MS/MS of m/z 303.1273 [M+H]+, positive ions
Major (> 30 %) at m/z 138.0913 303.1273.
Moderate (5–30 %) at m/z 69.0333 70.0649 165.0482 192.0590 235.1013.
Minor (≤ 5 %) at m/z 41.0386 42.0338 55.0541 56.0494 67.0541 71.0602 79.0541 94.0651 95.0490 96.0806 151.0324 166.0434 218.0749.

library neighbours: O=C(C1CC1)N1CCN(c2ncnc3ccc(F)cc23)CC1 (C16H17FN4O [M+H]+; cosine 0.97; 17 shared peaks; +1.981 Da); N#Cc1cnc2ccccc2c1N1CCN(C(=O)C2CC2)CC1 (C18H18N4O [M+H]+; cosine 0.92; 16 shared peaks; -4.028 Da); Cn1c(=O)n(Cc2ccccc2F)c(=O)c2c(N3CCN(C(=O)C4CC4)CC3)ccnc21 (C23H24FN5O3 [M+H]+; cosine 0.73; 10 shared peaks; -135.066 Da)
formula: C15H18N4OS
fragments: 235.1013 C11H15N4S+; 192.0590 C9H10N3S+; 138.0913 C8H12NO+; 70.0649 C4H8N+; 69.0333 C4H5O+; 56.0494 C3H6N+
smiles: Cc1csc2c(N3CCN(C(=O)C4CC4)CC3)ncnc12
instrument: Orbitrap ID-X
collision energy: merged NCE 20/45/60
